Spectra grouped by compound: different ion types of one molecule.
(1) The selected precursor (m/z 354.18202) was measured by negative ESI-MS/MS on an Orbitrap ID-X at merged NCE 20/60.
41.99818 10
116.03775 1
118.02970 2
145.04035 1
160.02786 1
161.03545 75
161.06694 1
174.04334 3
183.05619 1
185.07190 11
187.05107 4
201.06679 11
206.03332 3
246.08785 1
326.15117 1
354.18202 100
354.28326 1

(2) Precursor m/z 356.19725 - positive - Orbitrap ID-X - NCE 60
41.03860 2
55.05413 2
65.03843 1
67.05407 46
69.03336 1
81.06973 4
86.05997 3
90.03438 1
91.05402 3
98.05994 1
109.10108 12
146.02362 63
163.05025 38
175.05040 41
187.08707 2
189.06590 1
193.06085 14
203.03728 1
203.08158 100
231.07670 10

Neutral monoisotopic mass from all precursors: 355.1893 from 354.18202 as [M-H]-; 355.1900 from 356.19725 as [M+H]+.
Formula	C20H25N3O3
Fragments	from the [M+H]+ precursor, 203.08158 C11H11N2O2+, 175.05040 C9H7N2O2+, 163.05025 C8H7N2O2+, 146.02362 C8H4NO2+, 67.05407 C5H7+
Smiles	O=C(CCCn1c(=O)[nH]c2ccccc2c1=O)NCCC1=CCCCC1
